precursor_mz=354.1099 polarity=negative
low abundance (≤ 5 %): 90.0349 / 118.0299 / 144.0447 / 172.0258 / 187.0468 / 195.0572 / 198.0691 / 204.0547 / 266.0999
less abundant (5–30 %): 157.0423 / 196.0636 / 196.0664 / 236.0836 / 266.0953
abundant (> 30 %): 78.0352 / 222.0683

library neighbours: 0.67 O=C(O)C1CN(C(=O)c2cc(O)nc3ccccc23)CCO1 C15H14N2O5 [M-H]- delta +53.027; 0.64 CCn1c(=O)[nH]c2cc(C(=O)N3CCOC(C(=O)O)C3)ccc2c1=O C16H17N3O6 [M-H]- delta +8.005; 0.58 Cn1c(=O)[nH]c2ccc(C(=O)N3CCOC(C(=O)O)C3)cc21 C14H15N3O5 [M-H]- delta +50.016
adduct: [M-H]-
formula: C18H17N3O5
fragments: 266.0953 C15H12N3O2-, 236.0836 C14H10N3O-, 222.0683 C13H8N3O-, 196.0664 C12H8N2O-, 195.0572 C12H7N2O-, 157.0423 C9H5N2O-, 118.0299 C7H4NO-, 78.0352 C5H4N-
smiles: O=C(Nc1cccc(C(=O)N2CCOC(C(=O)O)C2)c1)c1cccnc1
instrument: Bruker timsTOF Pro 2
collision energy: 60 eV
ccs: 179.7
